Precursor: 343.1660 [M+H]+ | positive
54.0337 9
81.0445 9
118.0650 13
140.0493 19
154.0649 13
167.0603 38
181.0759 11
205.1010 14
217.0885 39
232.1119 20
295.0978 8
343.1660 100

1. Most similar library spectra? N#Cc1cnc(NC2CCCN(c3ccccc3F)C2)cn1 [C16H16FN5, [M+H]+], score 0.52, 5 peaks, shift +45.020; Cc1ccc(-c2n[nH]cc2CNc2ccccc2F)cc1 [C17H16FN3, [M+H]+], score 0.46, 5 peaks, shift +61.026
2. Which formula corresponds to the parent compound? C20H18N6
3. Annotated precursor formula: C20H19N6+
4. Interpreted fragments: 295.0978 C19H11N4+
5. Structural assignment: Cc1ccc(-c2nc3c(N)nnc(N)c3nc2-c2ccc(C)cc2)cc1
6. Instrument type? Orbitrap ID-X
7. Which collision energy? 60% (normalized)
